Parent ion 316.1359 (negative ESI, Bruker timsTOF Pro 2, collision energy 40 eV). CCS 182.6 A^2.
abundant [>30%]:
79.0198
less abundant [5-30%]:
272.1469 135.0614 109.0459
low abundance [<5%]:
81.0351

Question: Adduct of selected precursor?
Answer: [M-H]-
Question: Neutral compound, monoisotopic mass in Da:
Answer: 317.1427
Question: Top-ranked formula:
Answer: C18H20FNO3
Question: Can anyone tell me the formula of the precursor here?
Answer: C18H19FNO3-
Question: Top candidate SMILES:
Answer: O=C(O)c1ccoc1CN1CCC(Cc2cccc(F)c2)CC1
Question: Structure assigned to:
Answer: 2-({4-[(3-fluorophenyl)methyl]piperidin-1-yl}methyl)furan-3-carboxylic acid
